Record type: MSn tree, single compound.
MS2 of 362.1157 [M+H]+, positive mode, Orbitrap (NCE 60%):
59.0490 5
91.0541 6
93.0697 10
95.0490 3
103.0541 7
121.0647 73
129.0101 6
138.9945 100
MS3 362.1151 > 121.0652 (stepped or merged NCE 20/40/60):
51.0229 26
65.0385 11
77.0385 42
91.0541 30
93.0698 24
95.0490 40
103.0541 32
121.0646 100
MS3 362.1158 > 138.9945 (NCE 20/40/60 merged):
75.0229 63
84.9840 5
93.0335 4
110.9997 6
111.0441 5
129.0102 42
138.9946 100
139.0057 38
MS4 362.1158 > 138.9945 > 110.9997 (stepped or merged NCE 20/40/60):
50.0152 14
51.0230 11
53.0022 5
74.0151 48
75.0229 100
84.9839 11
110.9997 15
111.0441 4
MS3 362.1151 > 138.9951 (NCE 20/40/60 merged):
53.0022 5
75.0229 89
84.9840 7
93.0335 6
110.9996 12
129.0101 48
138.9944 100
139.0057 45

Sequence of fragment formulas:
C19H21ClNO4+ -(C11H12ClNO3)-> C8H9O+
C19H21ClNO4+ -(C12H17NO3)-> C7H4ClO+ -(CO)-> C6H4Cl+
Q: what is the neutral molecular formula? C19H20ClNO4
Title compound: bezafibrate
Structure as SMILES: CC(C)(Oc1ccc(CCNC(=O)c2ccc(Cl)cc2)cc1)C(=O)O
